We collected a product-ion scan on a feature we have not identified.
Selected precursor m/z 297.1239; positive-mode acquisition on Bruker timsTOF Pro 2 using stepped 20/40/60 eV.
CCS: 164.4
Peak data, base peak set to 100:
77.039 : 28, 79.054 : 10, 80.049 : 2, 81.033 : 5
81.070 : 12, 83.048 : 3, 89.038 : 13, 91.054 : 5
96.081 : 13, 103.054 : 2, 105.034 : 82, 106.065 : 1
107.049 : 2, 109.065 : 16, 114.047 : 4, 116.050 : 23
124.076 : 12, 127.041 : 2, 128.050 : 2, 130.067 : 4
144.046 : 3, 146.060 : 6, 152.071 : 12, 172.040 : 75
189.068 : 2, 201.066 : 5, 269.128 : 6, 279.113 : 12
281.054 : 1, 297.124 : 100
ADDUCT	[M+H-H2O]+
NEUTRAL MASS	314.1267
PRECURSOR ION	C17H17N2O3+
FRAGMENTS	172.040 C10H6NO2+, 152.071 C8H10NO2+, 116.050 C8H6N+, 109.065 C7H9O+, 105.034 C7H5O+, 96.081 C6H10N+, 81.070 C6H9+, 77.039 C6H5+
DIAGNOSTIC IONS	77.039 = phenyl
FORMULA	C17H18N2O4
RDBE	10
GROUPS	carboxylic acid; amide; benzene ring; piperidine
SMILES	C1C(CC(=O)O)CCCN1C(=O)c1cc(-c2ccccc2)on1
